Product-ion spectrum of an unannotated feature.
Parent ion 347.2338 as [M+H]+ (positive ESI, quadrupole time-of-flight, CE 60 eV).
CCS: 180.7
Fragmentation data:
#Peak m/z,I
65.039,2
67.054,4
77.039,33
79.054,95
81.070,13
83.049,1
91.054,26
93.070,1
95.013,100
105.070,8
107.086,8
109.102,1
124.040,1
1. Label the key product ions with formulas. 95.013 C5H3O2+, 79.054 C6H7+, 77.039 C6H5+
2. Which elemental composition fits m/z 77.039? C6H5+
3. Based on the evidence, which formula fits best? C20H30N2O3
4. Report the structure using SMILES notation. C1CCC2(C1)C(NC1CCN(C(=O)c3ccoc3)CC1)CC2OCC
